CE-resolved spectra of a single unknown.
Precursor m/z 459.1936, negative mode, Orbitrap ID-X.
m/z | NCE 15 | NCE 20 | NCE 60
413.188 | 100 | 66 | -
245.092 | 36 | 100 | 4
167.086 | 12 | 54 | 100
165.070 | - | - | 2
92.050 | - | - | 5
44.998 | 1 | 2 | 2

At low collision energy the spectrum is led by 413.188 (C26H25N2O3-); at high energy, 167.086 (C13H11-) takes over.
ADDUCT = [M+HCOO]-
FRAGMENTS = 413.188 C26H25N2O3-; 245.092 C13H13N2O3-; 167.086 C13H11-
FORMULA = C26H26N2O3
SMILES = O=C(NCC1CCCO1)c1cccc(NC(=O)C(c2ccccc2)c2ccccc2)c1
NAME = 3-[(diphenylacetyl)amino]-N-(tetrahydro-2-furanylmethyl)benzamide
